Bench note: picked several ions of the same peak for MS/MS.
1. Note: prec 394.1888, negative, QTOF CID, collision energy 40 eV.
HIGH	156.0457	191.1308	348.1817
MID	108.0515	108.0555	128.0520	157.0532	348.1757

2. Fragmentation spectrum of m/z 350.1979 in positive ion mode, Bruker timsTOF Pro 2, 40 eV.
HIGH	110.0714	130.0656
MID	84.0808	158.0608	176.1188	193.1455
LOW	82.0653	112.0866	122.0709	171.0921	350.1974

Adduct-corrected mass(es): 349.1906 from 394.1888 as [M+HCOO]-, 349.1906 from 350.1979 as [M+H]+.
Formula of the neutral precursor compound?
C20H23N5O
Label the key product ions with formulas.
from the [M+H]+ precursor, 193.1455 C10H17N4+; 158.0608 C10H8NO+; 130.0656 C9H8N+; 110.0714 C5H8N3+; 84.0808 C5H10N+
Identify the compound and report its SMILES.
Cc1ccc(NC2CCN(C(=O)Cc3c[nH]c4ccccc34)CC2)nn1
